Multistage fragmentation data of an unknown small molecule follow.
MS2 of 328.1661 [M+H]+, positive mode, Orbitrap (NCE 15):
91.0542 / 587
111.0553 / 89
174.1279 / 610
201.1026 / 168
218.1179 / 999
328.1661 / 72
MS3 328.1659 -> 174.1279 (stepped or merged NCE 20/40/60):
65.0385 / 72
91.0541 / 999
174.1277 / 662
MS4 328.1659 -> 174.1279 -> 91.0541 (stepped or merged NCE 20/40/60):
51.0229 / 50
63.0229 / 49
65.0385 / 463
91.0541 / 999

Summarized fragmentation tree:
C18H22N3O3+ -(C6H6N2O3)-> C12H16N+ -(C5H9N)-> C7H7+
Q: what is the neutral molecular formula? C18H21N3O3
Structural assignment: c1cccc(COC(=O)N2CCCC(Oc3ccnc(C)n3)C2)c1
